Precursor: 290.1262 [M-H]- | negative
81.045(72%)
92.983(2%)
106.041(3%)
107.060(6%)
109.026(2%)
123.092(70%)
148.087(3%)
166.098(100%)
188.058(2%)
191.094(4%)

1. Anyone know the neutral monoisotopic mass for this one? 291.1331
2. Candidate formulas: C13H17N5O3 (+1.2 ppm), C10H21ClF3N3O (+3.3 ppm), C8H18ClN9O (+4.1 ppm), C11H22N3O4P (-4.5 ppm), C13H20ClF2N3 (+7.2 ppm); 17 CHNOPSFCl formulas within 10 ppm
3. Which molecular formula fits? C13H17N5O3
4. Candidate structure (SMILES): Cc1c(C(=O)Nc2ccn(CC(=O)O)n2)cnn1C(C)C
5. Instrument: Bruker timsTOF Pro 2
6. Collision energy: 40 eV
7. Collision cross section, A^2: 234.9
